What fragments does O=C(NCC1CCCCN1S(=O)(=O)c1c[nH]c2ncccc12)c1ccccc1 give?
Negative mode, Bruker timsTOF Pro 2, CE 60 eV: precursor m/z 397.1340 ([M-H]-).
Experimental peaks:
|| m/z || rel_int ||
|| 115.030 || 18 ||
|| 116.038 || 100 ||
|| 132.033 || 28 ||
|| 180.001 || 5 ||
